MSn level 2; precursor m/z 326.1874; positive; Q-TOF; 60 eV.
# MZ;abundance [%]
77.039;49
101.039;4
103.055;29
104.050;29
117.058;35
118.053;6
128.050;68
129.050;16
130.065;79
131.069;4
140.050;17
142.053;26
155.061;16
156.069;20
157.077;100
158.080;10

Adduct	[M+H]+
Formula	C19H23N3O2
Smiles	O=C(O)C1CC2CCCCC2N1Cc1cnn(-c2ccccc2)c1
